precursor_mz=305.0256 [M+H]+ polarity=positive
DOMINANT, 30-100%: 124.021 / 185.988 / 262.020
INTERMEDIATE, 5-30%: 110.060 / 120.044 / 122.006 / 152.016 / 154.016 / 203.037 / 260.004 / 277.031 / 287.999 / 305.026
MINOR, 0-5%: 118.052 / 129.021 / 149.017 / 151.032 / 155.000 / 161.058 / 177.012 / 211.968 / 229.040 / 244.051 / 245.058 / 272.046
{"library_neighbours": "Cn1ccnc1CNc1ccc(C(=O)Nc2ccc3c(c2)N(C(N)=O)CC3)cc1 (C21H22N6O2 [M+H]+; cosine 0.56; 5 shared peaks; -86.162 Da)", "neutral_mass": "304.0186", "formula": "C13H9ClN4OS", "neutral_losses": "CO (carbon monoxide) to 277.031", "rdbe": "11", "smiles": "O=c1nc(SCc2ccccn2)nc2ccc(Cl)cn12", "instrument": "Orbitrap ID-X", "collision_energy": "NCE 30%"}
